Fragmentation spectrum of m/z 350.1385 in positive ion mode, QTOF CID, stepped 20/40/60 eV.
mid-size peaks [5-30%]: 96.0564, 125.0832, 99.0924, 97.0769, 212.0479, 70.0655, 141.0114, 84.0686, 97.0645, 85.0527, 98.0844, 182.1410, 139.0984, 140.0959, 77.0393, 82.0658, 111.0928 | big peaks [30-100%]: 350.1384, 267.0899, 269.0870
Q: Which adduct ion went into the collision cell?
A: [M+H]+
Q: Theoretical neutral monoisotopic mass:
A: 349.1306
Q: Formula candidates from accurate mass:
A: C16H20ClN5O2 (+1.9 ppm), C11H25F2N3O3S2 (+2.0 ppm), C13H24Cl2F3N3 (+3.7 ppm), C11H20FN7O3S (-5.8 ppm); 71 CHNOPSFCl formulas within 10 ppm
Q: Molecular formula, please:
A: C16H20ClN5O2
Q: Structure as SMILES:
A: Cc1nc(CN2CCN(C(=O)COc3ccccc3Cl)CC2)n[nH]1
